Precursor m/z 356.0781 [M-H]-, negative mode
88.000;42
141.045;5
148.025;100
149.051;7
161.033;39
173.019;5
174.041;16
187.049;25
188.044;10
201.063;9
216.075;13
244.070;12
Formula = C16H15ClF3N3O
Fragments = 216.075 C9H9F3N3-; 187.049 C8H6F3N2-; 174.041 C7H5F3N2-; 161.033 C6H4F3N2-; 148.025 C5H3F3N2-
Smiles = O=C(c1ccccc1Cl)N1CCCC(c2ncc(C(F)(F)F)[nH]2)C1
Instrument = Bruker timsTOF Pro 2
Collision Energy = 60 eV
Ccs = 173.6
